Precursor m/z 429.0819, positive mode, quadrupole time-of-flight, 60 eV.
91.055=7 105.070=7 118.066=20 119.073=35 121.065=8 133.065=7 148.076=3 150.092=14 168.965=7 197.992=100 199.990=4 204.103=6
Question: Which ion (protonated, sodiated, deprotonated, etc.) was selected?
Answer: [M+H]+
Question: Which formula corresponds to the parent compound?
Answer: C21H21BrN2O3
Question: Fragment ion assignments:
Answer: 197.992 C8H9BrN+; 119.073 C8H9N+; 118.066 C8H8N+
Question: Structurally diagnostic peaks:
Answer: 91.055 = benzyl/tropylium
Question: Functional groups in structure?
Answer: amide; lactam; phenol; benzene ring; aryl bromide
Question: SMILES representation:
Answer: Cc1cc(N2CC(C(=O)N3CCc4ccc(O)cc4C3)CC2=O)ccc1Br
